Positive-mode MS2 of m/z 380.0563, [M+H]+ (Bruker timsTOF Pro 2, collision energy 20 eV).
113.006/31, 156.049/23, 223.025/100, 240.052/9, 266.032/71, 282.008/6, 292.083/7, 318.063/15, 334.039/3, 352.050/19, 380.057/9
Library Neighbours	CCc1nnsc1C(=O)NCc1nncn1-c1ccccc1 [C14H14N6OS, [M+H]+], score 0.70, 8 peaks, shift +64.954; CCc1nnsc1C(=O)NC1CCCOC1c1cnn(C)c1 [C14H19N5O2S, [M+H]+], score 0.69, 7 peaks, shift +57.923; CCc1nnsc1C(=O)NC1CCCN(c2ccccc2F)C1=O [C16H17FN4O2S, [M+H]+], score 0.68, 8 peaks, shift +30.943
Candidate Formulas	C13H13ClF3N5OS (+2.3 ppm), C18H9F4NO4 (+5.9 ppm), C14H14ClF3N3O2P (+6.9 ppm), C8H16ClF2N7O2S2 (+7.1 ppm), C11H21Cl2FN3O2PS (+9.8 ppm); 161 CHNOPSFCl formulas within 10 ppm
Formula	C13H13ClF3N5OS
Groups	amide, pyridine, trifluoromethyl, aryl chloride
Smiles	CCc1nnsc1C(=O)NCCNc1ncc(C(F)(F)F)cc1Cl
